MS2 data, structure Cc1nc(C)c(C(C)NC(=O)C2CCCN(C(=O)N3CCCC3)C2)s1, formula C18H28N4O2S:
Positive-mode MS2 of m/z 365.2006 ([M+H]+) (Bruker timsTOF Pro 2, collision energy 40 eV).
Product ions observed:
Large (above 30% of base peak) at m/z 140.053 [C7H10NS+].
Medium (5-30%) at m/z 98.060 [C5H8NO+], 99.026, 142.050, 209.129 [C11H17N2O2+].
Small (below 5%) at m/z 127.087 [C6H11N2O+], 155.082 [C7H11N2O2+], 181.134 [C10H17N2O+].
